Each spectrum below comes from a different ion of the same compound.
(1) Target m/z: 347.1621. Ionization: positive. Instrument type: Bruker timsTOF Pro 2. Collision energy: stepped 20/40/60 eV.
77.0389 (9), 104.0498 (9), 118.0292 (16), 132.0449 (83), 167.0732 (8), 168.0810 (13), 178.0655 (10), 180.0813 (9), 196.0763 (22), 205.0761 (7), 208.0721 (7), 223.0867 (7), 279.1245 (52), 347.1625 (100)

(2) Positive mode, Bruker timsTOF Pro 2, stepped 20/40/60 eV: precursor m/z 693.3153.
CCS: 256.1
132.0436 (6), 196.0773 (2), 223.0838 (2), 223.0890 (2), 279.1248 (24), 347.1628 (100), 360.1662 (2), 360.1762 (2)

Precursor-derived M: 346.1548 from 347.1621 as [M+H]+, 346.1540 from 693.3153 as [2M+H]+.
Formula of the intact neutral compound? C19H18N6O. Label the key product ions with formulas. from the [M+H]+ precursor, 279.1245 C16H15N4O+; 132.0449 C8H6NO+; 118.0292 C7H4NO+; 104.0498 C7H6N+; 77.0389 C6H5+. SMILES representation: CCn1nnc2cc(C(=O)Nc3cccc(Cn4ccnc4)c3)ccc21.
